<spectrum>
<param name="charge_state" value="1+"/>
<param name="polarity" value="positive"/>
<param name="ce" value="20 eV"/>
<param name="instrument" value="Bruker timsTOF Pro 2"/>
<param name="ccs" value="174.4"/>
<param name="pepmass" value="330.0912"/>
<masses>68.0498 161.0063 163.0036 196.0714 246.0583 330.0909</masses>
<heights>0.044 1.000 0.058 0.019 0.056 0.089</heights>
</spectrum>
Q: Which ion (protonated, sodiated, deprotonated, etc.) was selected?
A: [M+H]+
Q: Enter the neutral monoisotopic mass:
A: 329.0834
Q: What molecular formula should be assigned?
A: C16H15N3O3S
Q: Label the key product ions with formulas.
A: 246.0583 C13H12NO2S+; 161.0063 C9H5OS+; 68.0498 C4H6N+
Q: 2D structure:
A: Cc1noc(C2CC(O)CN2C(=O)c2cc3ccccc3s2)n1
